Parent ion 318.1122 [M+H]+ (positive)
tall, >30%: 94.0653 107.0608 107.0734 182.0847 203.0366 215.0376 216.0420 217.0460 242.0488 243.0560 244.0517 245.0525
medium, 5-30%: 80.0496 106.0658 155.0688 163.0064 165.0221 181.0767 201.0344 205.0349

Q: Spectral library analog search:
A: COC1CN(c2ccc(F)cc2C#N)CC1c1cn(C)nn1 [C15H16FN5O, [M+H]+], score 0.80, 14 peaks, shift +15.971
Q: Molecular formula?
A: C15H16ClN5O
Q: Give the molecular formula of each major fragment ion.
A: 242.0488 C13H9ClN3+, 215.0376 C12H8ClN2+, 203.0366 C11H8ClN2+, 182.0847 C12H10N2+, 181.0767 C12H9N2+, 165.0221 C8H6ClN2+, 163.0064 C8H4ClN2+, 107.0608 C6H7N2+
Q: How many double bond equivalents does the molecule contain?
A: 10
Q: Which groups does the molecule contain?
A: methoxy; aniline nitrogen; nitrile; benzene ring; pyrrolidine; aryl chloride
Q: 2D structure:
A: COC1CN(c2cccc(Cl)c2C#N)CC1c1cn(C)nn1
Q: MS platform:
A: Bruker timsTOF Pro 2
Q: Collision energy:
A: 40 eV
Q: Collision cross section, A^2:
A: 169.0
